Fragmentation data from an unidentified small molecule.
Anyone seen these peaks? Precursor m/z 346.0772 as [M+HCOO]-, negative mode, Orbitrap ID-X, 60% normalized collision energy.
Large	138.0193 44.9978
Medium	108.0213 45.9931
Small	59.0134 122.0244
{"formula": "C12H15NO8", "smiles": "O=[N+]([O-])c1ccccc1OC1OC(CO)C(O)C(O)C1O"}
